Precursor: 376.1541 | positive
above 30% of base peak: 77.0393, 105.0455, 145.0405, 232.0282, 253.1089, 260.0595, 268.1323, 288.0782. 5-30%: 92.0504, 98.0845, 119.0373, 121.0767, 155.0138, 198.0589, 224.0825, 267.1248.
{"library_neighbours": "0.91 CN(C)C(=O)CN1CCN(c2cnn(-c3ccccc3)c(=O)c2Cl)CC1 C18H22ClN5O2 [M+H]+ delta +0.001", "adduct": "[M+H]+", "candidate_formulas": "C18H22ClN5O2 (+1.7 ppm), C15H22FN3O7 (+7.1 ppm), C11H27FN5O4PS (-9.9 ppm); 89 CHNOPSFCl formulas within 10 ppm", "formula": "C18H22ClN5O2", "precursor_ion": "C18H23ClN5O2+", "fragments": "260.0595 C13H11ClN3O+, 253.1089 C14H13N4O+, 232.0282 C11H7ClN3O+, 224.0825 C13H10N3O+, 105.0455 C6H5N2+, 98.0845 C5H10N2+, 92.0504 C6H6N+, 77.0393 C6H5+", "smiles": "c1cccc(-n2ncc(N3CCN(CC(=O)NCC)CC3)c(Cl)c2=O)c1", "instrument": "Bruker timsTOF Pro 2", "collision_energy": "60 eV", "ccs": "200.7"}
